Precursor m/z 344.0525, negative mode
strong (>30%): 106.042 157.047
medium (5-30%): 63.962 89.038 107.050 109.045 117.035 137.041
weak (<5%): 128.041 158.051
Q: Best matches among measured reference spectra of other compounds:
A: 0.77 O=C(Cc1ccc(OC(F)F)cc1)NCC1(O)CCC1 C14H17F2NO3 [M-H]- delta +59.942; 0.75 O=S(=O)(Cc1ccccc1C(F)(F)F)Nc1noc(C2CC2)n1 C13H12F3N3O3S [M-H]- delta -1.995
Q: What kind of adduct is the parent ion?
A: [M-H]-
Q: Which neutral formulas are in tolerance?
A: C13H13F2N3O4S (+0.8 ppm), C10H20ClN3O4S2 (+4.1 ppm), C24H11NS (-4.2 ppm), C15H11F4NO4 (-7.7 ppm), C8H11ClF3N7O3 (+9.8 ppm); 107 CHNOPSFCl formulas within 10 ppm
Q: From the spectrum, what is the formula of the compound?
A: C13H13F2N3O4S
Q: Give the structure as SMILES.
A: C=CCn1c(S(=O)(=O)Cc2ccc(OC(F)F)cc2)n[nH]c1=O
Q: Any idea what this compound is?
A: 3-{[4-(difluoromethoxy)phenyl]methanesulfonyl}-4-(prop-2-en-1-yl)-4,5-dihydro-1H-1,2,4-triazol-5-one
Q: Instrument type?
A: Bruker timsTOF Pro 2
Q: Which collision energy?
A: 60 eV
Q: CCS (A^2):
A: 164.4
